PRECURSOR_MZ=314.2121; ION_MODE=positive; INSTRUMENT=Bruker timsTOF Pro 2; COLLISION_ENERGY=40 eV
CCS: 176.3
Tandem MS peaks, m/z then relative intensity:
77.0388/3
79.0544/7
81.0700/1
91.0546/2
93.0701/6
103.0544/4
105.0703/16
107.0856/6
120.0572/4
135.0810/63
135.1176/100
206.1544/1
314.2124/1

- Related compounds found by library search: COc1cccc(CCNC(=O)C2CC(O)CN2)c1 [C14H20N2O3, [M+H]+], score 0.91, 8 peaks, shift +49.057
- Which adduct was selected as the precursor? [M+H]+
- Write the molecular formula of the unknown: C20H27NO2
- Assign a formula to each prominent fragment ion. 135.1176 C10H15+; 135.0810 C9H11O+; 105.0703 C8H9+; 93.0701 C7H9+; 79.0544 C6H7+
- Identify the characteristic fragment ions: 77.0388 = phenyl
- Assigned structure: COc1ccc(CCNC(=O)C23CC4CC(CC(C4)C2)C3)cc1
